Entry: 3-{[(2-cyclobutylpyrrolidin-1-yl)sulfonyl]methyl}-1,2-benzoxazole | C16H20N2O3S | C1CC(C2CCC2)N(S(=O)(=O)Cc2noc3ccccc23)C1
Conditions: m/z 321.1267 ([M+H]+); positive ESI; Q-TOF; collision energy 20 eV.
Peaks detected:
67.0546:6[C5H7+] 109.1015:100[C8H13+] 124.1127:8[C8H14N+] 132.0448:42[C8H6NO+] 138.1282:6 161.0713:5 172.0797:23[C8H14NOS+] 213.0338:45 225.0336:29[C9H9N2O3S+] 257.1653:7 321.1275:19[C16H21N2O3S+]
CCS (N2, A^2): 169.1
